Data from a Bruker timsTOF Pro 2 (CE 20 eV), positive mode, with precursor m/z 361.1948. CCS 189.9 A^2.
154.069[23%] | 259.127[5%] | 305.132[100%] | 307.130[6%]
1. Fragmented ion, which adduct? [M+H]+
2. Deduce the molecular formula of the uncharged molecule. C20H28N2O2S
3. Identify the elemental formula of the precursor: C20H29N2O2S+
4. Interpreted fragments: 305.132 C16H21N2O2S+; 259.127 C15H19N2S+; 154.069 C8H12NS+
5. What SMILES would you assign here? CC(C)(C)OC(=O)C(NCc1csc(C(C)(C)C)n1)c1ccccc1
